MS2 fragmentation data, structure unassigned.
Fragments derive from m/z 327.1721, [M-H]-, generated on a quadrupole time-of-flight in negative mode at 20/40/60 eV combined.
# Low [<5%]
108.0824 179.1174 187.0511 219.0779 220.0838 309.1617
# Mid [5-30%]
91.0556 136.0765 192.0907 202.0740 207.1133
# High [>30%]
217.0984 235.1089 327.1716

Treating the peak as [M-H]- leaves a neutral of 327.1721 + 1.0073 = 328.1794 Da.
37 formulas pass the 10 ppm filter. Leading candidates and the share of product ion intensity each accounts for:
C19H24N2O3 +2.1 ppm, 100%
C14H25ClN6O +4.7 ppm, 100%
C13H25N6O2P +5.2 ppm, 99%
C12H21FN8O2 +6.8 ppm, 99%
Rather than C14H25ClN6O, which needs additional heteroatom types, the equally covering C19H24N2O3 is selected (+2.1 ppm, RDBE 9).
Main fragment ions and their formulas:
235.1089 C12H15N2O3-, loss of toluene (C7H8)
220.0838 C11H12N2O3-, loss of C8H11
217.0984 C12H13N2O2-, loss of C7H10O
207.1133 C11H15N2O2-, loss of C8H8O
202.0740 C11H10N2O2-, loss of C8H13O
192.0907 C10H12N2O2-, loss of C9H11O
179.1174 C10H15N2O-, loss of C9H8O2
136.0765 C8H10NO-, loss of C11H13NO2
91.0556 C7H7-, loss of C12H16N2O3
Fragmentation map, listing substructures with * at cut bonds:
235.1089 *C(O)CN(C)C(=O)c1cc(O)nc(C(C)C)c1
207.1133 *CN(C)C(=O)c1cc(O)nc(C(C)C)c1
192.0907 *N(C)C(=O)c1cc(O)nc(C(C)C)c1
179.1174 *c1cc(C(=O)N(*)C)cc(C(C)C)n1
These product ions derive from CC(C)c1cc(C(=O)N(C)CC(O)Cc2ccccc2)cc(O)n1, molecular formula C19H24N2O3.
